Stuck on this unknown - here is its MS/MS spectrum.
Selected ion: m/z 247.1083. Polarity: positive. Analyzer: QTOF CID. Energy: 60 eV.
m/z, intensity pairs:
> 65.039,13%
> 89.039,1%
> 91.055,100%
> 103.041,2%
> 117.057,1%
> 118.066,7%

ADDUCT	[M+H]+
FORMULA	C13H14N2O3
SMILES	CCOC(=O)c1nn(-c2ccc(C)cc2)cc1O
